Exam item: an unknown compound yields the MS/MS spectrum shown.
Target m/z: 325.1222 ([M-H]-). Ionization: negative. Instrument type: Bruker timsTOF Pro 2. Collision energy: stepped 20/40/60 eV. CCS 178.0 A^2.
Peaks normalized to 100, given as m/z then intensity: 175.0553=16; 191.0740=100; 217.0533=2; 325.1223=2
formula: C16H15FN6O
smiles: O=C(NCc1ccncc1)NCc1nc(-c2ccc(F)cc2)n[nH]1
